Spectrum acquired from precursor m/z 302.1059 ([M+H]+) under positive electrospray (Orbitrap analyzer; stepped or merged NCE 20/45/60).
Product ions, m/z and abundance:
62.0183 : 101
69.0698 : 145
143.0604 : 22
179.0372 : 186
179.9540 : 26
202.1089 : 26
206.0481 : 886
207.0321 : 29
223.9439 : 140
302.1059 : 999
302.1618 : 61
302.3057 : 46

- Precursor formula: C16H17ClN3O+
- Formula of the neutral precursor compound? C16H16ClN3O
- Any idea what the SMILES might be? O=C(Nc1cnc(-c2cccc(Cl)c2)nc1)C1CCCC1
